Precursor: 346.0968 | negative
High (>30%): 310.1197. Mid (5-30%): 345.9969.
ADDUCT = [M+Cl]-
CANDIDATE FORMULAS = C10H17N9OS (-0.9 ppm), C17H17N3O3 (+1.3 ppm), C12H20F3N3OS (-1.7 ppm), C11H23Cl2N5O (-1.8 ppm), C9H21N5O5S (+3.4 ppm); 18 CHNOPSFCl formulas within 5 ppm
FORMULA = C17H17N3O3
GROUPS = amide, imide, benzene ring, pyridine
SMILES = Cc1cc(C(=O)NC2CCC(=O)NC2=O)c2cc(C)ccc2n1
INSTRUMENT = Orbitrap ID-X
COLLISION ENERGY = NCE 15%
